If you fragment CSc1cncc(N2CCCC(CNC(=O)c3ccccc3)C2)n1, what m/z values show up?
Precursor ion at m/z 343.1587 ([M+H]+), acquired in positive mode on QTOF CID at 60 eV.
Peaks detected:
Big peaks (above 30% of base peak) at m/z 77.0388; 105.0341.
Mid-size peaks (5-30%) at m/z 168.0593.
Small peaks (below 5%) at m/z 98.0063; 154.0444.
CCS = 180.3
